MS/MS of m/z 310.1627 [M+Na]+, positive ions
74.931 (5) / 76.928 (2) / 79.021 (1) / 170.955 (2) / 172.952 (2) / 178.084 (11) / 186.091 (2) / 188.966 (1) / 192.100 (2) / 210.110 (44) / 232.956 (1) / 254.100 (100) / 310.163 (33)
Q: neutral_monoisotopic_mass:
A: 287.1733
Q: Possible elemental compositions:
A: C14H25NO5 (+0.7 ppm), C15H29NS2 (-2.3 ppm), C7H23ClFN9 (-4.9 ppm); 5 CHNOPSFCl formulas within 5 ppm
Q: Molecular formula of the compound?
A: C14H25NO5
Q: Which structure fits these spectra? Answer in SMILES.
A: COC(=O)C(C)C(O)C1CCCN1C(=O)OC(C)(C)C
Q: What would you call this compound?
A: N-Boc-dolaproine-methyl
Q: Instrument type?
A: Orbitrap ID-X, MSn scans merged into one pseudo-MS2
Q: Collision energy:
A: merged NCE 20/30/40/60
